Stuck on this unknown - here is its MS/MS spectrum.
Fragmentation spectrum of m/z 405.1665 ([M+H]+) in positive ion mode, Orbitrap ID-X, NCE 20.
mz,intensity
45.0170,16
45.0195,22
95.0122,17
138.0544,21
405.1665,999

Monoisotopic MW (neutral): 404.1597. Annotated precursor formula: C21H21N6O3+. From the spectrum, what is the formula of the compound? C21H20N6O3. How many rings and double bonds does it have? 15. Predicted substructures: amide; methoxy; benzene ring; piperazine; furan; pyrazole; pyrimidine. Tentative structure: COc1ccc(-n2ncc3c(N4CCN(C(=O)c5ccco5)CC4)ncnc32)cc1.
